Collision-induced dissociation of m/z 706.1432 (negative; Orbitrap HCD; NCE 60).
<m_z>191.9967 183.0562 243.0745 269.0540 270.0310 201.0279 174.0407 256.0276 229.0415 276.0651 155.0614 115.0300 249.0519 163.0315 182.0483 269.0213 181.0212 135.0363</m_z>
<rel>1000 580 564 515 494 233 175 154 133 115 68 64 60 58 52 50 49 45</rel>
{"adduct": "[M+HCOO]-", "formula": "C32H23ClF3N7O4", "smiles": "O=C(Nc1cccc(-c2nc(-c3ccc(NC(=O)c4cccnc4)cc3Cl)no2)c1)Nc1ccc(NC(=O)C2CC2)c(C(F)(F)F)c1", "name": "EGFR-IN-8"}
